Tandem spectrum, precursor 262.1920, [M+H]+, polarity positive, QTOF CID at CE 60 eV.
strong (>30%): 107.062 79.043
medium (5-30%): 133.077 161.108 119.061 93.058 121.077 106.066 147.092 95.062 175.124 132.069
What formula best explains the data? C15H23N3O. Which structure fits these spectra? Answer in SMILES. CCCC(=O)NCC1CCN(c2ccncc2)CC1.
